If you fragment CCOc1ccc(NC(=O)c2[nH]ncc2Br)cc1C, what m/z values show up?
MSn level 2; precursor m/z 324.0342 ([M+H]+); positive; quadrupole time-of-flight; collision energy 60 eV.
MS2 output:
66.010:27 77.038:4 79.053:3 94.016:3 94.066:5 106.067:3 107.049:11 109.053:19 116.934:16 117.929:12 122.060:35 124.075:11 172.935:100
